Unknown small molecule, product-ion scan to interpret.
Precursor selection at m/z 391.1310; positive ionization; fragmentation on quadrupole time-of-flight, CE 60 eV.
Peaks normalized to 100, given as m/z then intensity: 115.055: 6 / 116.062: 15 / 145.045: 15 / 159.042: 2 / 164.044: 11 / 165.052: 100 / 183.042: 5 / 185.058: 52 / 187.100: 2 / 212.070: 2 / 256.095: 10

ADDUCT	[M+H]+
FORMULA	C17H21F3N2O3S
SMILES	O=C(NCCN1CCS(=O)(=O)CC1)C1(c2ccc(C(F)(F)F)cc2)CC1
